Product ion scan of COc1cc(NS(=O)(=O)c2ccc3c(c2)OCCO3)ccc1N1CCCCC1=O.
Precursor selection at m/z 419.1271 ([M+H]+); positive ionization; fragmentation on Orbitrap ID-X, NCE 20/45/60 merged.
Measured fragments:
> 30 %	419.1269
5–30 %	55.0541 / 82.0649 / 150.0912 / 163.0864 / 165.1148 / 175.0866 / 177.1022 / 191.1178 / 192.1257 / 219.1130 / 220.1209
